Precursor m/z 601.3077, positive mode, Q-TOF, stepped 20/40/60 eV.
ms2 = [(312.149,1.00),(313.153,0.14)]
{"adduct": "[2M+Na]+", "formula": "C16H20FN3O"}
